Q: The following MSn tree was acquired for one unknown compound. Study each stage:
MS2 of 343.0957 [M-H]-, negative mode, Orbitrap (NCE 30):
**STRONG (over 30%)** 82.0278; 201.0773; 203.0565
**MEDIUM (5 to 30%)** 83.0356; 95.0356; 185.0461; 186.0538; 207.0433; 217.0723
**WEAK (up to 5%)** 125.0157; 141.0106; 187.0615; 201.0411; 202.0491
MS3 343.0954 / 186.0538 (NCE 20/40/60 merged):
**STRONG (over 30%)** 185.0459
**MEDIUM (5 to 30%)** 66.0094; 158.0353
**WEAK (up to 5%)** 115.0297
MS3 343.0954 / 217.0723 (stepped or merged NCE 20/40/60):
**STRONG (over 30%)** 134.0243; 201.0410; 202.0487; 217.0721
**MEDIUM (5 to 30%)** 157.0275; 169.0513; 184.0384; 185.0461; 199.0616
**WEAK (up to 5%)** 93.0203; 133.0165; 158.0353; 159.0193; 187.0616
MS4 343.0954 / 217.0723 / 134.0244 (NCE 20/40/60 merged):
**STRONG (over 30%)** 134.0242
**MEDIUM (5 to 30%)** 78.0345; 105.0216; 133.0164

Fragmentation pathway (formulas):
C17H16ClN4O2-, minus C8H10ClO gives C9H6N4O-
C17H16ClN4O2-, minus C7H7Cl gives C10H9N4O2-
Formula: C17H17ClN4O2
Smiles: COc1cccc(CNc2ncn[nH]2)c1OCc1ccc(Cl)cc1
